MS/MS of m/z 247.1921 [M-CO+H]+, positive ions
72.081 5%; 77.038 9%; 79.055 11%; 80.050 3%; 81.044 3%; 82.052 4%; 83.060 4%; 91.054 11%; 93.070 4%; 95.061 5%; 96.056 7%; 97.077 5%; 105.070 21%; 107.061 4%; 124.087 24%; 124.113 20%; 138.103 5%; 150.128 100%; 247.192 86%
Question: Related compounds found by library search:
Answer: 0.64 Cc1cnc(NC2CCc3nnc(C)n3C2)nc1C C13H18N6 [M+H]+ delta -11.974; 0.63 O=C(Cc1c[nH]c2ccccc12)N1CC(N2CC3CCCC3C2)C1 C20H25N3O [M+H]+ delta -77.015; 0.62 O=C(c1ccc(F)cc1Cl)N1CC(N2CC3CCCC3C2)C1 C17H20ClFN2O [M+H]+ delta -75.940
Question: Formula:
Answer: C15H22N4O
Question: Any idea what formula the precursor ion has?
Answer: C14H23N4+
Question: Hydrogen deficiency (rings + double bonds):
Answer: 7
Question: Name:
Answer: 4-[(cyclohex-3-en-1-yl)methyl]-1-(1-methyl-1H-pyrazol-4-yl)piperazin-2-one
Question: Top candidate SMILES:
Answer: Cn1cc(N2CCN(CC3CC=CCC3)CC2=O)cn1
Question: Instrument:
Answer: Bruker timsTOF Pro 2
Question: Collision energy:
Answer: 20/40/60 eV combined
Question: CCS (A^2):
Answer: 157.0
